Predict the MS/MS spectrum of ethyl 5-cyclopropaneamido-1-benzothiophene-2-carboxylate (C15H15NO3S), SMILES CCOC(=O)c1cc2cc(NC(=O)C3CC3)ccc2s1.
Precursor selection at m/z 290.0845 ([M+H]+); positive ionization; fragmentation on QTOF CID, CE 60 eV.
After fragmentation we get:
{106.066, 26};
{117.058, 14};
{121.011, 15};
{122.019, 17};
{133.011, 20} <C8H5S+>;
{148.022, 23} <C8H6NS+>;
{149.030, 100} <C8H7NS+>;
{165.001, 19}
Ion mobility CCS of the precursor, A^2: 173.6
